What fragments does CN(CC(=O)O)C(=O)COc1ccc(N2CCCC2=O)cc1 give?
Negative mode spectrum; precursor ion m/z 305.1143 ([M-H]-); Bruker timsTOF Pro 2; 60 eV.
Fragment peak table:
(78.034, 3) "C5H4N-"
(88.040, 3) "C3H6NO2-"
(107.038, 100) "C6H5NO-"
(120.045, 17) "C7H6NO-"
(133.066, 3) "C9H9O-"
(134.024, 19) "C7H4NO2-"
(134.062, 5) "C8H8NO-"
(148.040, 3) "C8H6NO2-"
(176.072, 70) "C10H10NO2-"
